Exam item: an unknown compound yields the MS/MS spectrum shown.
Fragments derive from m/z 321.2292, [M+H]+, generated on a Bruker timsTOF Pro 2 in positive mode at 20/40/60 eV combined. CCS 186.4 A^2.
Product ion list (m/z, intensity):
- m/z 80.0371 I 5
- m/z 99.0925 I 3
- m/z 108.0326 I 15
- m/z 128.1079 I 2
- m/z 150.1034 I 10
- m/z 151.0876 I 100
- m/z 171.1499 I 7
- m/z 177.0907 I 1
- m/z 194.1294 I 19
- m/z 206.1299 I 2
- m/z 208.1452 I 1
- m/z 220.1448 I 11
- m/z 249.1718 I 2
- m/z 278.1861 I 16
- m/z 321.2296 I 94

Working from [M+H]+: M = 321.2292 - 1.0073 = 320.2219 Da.
Considering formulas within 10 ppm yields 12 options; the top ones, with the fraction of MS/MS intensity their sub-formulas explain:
C10H28N10S 0.0 ppm, 69%
C17H28N4O2 +2.2 ppm, 100%
C15H33N2O3P -3.0 ppm, 38%
C16H33ClN2O2 -3.5 ppm, 38%
C12H29ClN8 +4.8 ppm, 86%
m/z 128.1079 cannot arise from C12H29ClN8, but from C17H28N4O2 it is readily C7H14NO+.
Best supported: C17H28N4O2, mass error +2.2 ppm, RDBE 6.
Fragment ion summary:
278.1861 C15H24N3O2+, loss of C2H5N
220.1448 C12H18N3O+, loss of C5H11NO
194.1294 C10H16N3O+, loss of C7H13NO
171.1499 C9H19N2O+, loss of C8H10N2O
151.0876 C8H11N2O+, loss of C9H18N2O
150.1034 C8H12N3+, loss of C9H17NO2
108.0326 C5H4N2O+, loss of C12H25N2O
Which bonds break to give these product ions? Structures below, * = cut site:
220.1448 *CCN(CC*)C(=O)c1cc(CC(C)C)n[nH]1
171.1499 *N1CCN(CC2CCOC2)CC1
151.0876 *C(=O)c1cc(CC(C)C)n[nH]1
108.0326 *Cc1cc(C(*)=O)[nH]n1
Confirmed: CC(C)Cc1cc(C(=O)N2CCN(CC3CCOC3)CC2)[nH]n1 (C17H28N4O2).
